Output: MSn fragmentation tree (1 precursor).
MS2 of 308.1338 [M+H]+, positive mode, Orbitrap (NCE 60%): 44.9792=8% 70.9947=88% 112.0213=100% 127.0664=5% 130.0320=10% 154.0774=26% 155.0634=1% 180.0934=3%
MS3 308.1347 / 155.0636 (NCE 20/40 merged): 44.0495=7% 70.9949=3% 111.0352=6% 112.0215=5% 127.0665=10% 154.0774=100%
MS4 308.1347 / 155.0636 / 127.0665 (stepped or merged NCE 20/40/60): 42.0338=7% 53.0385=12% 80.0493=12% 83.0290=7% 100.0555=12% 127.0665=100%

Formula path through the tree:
C14H19FN5S+, minus C7H8FN3 gives C7H11N2S+
Q: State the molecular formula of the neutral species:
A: C14H18FN5S
Q: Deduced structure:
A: Cc1nc(CN2CCN(c3ncnc(C)c3F)CC2)cs1
